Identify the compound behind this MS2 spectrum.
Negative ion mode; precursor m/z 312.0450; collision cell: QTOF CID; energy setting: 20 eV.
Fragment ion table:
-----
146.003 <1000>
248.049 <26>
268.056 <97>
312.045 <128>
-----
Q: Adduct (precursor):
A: [M-H]-
Q: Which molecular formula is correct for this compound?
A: C12H12FN3O4S
Q: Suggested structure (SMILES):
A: n1cc(C(=O)O)c(S(=O)(=O)NCCc2ccccc2F)[nH]1
Q: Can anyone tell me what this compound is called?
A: 5-{[2-(2-fluorophenyl)ethyl]sulfamoyl}-1H-pyrazole-4-carboxylic acid
